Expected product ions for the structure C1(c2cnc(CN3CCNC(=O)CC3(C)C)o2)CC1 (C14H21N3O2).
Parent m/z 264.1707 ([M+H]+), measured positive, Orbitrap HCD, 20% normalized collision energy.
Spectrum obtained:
Peak m/z | 67.054 | 86.060 | 113.107 | 122.060 | 126.091 | 155.118 | 179.118 | 207.113 | 222.160 | 246.160 | 247.144 | 264.171
Relative | 4 | 6 | 3 | 100 | 54 | 27 | 17 | 15 | 16 | 11 | 6 | 50
ann | C5H7+ | C4H8NO+ | C6H13N2+ | C7H8NO+ | C7H12NO+ | C8H15N2O+ | C10H15N2O+ | C11H15N2O2+ | C12H20N3O+ | C14H20N3O+ | C14H19N2O2+ | C14H22N3O2+
